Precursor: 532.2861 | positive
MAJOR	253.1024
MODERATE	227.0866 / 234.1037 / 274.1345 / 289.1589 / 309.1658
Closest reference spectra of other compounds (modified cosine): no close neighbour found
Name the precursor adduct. [M+NH4]+
How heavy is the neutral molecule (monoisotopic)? 514.2519
Give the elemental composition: C33H35FO4
How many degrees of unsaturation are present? 16
Which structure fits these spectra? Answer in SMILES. O=C(O)CC(c1cccc(OCc2ccc(-c3cc(OC)ccc3F)c(C3=CCCC3(C)C)c2)c1)C1CC1
Which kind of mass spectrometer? Orbitrap ID-X
Which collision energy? NCE 60
